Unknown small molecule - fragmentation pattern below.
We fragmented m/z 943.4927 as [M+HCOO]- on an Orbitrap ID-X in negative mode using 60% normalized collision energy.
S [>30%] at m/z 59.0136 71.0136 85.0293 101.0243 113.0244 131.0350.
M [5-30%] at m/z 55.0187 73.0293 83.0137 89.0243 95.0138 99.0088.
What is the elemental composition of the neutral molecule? C46H74O17. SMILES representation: CC(C)=CC1COC23CC4(CO2)C(CCC2C5(C)CCC(OC6OCC(O)C(OC7OC(CO)C(O)C(O)C7O)C6OC6OC(CO)C(O)C6O)C(C)(C)C5CCC24C)C3C1(C)O. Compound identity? Bacopasaponin C. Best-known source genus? Bacopa.
